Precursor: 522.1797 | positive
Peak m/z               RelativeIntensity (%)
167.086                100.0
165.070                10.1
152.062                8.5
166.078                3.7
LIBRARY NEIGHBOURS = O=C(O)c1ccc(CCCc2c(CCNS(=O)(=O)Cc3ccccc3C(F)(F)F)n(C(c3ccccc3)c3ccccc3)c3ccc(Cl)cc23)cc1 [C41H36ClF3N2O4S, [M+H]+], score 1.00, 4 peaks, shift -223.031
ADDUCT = [M+H]+
CANDIDATE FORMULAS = C28H28ClN3O5 (+1.3 ppm), C17H29FN9O5PS (-1.9 ppm), C13H31F3N5O11P (+2.8 ppm), C15H30Cl2F5N7O3 (+3.2 ppm); 209 CHNOPSFCl formulas within 5 ppm
FORMULA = C28H28ClN3O5
FRAGMENTS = 167.086 C13H11+, 166.078 C13H10+, 165.070 C13H9+
SMILES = O=C(COCC(=O)N1CCN(C(c2ccccc2)c2ccccc2)CC1)Nc1ccc(Cl)cc1C(=O)O
INSTRUMENT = Orbitrap ID-X
COLLISION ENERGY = merged NCE 15/20/60
